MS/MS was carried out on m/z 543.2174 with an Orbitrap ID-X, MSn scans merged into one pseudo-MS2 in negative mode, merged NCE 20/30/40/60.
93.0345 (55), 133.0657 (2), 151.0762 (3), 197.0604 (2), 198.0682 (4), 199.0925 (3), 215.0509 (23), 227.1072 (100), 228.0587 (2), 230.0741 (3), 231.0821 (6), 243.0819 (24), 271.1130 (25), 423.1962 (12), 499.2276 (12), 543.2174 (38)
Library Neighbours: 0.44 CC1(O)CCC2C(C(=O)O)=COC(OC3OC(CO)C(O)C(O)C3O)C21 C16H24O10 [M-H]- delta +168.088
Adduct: [M-H]-
Formula: C33H33FO6
Precursor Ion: C33H32FO6-
Class: Benzene and substituted derivatives / Diphenylethers
Smiles: CCCc1c(OCCCOc2cc(O)c(-c3ccc(F)cc3)cc2CC)cccc1Oc1ccccc1C(=O)O
Name: Etalocib
